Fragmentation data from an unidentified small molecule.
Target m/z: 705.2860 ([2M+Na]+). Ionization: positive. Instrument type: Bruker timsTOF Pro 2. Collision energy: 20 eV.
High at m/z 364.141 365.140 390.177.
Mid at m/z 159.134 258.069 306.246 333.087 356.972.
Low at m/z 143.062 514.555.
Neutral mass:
341.1488
Which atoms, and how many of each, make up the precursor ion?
C34H38N10NaO6+
Exercise: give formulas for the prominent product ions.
143.062 C9H7N2+
Note: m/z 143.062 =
C9H7N2+
Determine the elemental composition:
C17H19N5O3
Compute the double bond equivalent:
11
Functional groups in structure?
amide, pyridine, piperazine, pyrazole
In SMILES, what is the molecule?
O=C(c1ccccn1)N1CCN(C(=O)c2cc3n(n2)CCCO3)CC1
